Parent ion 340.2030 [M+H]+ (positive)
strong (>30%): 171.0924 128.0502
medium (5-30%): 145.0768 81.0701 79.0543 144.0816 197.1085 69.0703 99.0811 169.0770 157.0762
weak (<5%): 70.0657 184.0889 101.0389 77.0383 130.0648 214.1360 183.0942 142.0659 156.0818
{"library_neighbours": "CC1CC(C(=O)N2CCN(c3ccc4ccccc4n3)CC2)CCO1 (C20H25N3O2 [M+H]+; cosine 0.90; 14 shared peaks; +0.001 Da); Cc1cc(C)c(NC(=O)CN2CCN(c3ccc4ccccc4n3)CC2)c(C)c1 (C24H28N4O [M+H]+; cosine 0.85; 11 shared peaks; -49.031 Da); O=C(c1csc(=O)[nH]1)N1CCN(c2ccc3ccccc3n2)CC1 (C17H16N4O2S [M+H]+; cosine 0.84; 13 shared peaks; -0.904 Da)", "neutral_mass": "339.1947", "candidate_formulas": "C15H28F3N3S (+0.4 ppm), C20H25N3O2 (+3.1 ppm), C15H31FNO4P (-5.2 ppm), C15H23F2N7 (-7.6 ppm); 27 CHNOPSFCl formulas within 10 ppm", "formula": "C20H25N3O2", "fragments": "171.0924 C11H11N2+; 145.0768 C9H9N2+; 128.0502 C9H6N+", "smiles": "CC1COCCC1C(=O)N1CCN(c2ccc3ccccc3n2)CC1", "instrument": "Bruker timsTOF Pro 2", "collision_energy": "60 eV", "ccs": "184.7"}
